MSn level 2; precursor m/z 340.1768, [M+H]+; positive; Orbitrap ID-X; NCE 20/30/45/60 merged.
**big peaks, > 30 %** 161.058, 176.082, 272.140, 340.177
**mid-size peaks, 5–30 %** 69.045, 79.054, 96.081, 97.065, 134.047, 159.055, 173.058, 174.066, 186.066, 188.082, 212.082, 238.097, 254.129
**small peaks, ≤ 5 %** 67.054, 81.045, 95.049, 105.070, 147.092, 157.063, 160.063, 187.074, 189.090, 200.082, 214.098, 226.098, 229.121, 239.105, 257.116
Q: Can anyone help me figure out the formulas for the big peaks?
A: 272.140 C15H18N3O2+; 254.129 C15H16N3O+; 188.082 C10H10N3O+; 176.082 C9H10N3O+; 174.066 C9H8N3O+; 161.058 C8H7N3O+; 79.054 C6H7+; 69.045 C3H5N2+
Q: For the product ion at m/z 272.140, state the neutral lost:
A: C3H4N2
Q: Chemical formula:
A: C18H21N5O2
Q: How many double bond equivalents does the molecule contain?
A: 11
Q: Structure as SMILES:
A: c1nc(NC2CC(Cn3ccnc3)CC2O)c2cccc(OC)c2n1
